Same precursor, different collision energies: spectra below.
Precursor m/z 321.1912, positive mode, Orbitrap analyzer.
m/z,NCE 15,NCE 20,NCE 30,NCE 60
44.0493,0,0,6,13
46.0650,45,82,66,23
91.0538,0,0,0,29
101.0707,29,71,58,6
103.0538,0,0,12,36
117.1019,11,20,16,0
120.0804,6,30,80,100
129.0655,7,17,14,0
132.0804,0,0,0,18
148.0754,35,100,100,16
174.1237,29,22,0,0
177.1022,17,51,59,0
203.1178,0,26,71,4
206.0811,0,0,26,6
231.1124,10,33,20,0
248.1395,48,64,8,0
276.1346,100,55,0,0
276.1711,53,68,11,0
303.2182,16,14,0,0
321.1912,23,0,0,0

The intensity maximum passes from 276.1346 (C14H18N3O3+) at low energy to 120.0804 (C8H10N+) at high energy.
Which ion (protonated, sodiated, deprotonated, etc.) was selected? [M+H]+. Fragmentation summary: 276.1711 C15H22N3O2+; 276.1346 C14H18N3O3+; 248.1395 C13H18N3O2+; 231.1124 C13H15N2O2+; 203.1178 C12H15N2O+; 177.1022 C10H13N2O+; 174.1237 C7H16N3O2+; 148.0754 C9H10NO+. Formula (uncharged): C16H24N4O3. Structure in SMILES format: CC(NC(=O)CNC(C)(C(N)=O)c1ccccc1)C(=O)N(C)C.
